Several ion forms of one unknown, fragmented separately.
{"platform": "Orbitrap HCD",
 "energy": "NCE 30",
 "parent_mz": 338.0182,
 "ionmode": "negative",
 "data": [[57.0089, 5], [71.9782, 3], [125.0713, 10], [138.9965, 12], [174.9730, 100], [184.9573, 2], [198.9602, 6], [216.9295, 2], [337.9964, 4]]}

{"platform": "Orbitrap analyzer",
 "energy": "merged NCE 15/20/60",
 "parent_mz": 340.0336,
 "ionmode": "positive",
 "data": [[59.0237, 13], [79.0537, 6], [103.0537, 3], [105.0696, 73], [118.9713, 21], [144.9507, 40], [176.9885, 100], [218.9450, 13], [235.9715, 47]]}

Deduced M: 339.0255 from 338.0182 as [M-H]-, 339.0263 from 340.0336 as [M+H]+.
FORMULA: C14H14ClN3OS2
FRAGMENTS: from the [M-H]- precursor, 174.9730 C5H4ClN2OS-, 138.9965 C5H3N2OS-, 57.0089 CHN2O-
CLASS: Organoheterocyclic compounds > Thiophenes > Thiophene carboxylic acids and derivatives
SMILES: c1cccc(C(C)NC(=S)NNC(=O)c2ccc(Cl)s2)c1
NAME: 2-[(5-chloro-2-thienyl)carbonyl]-N-(1-phenylethyl)hydrazinecarbothioamide
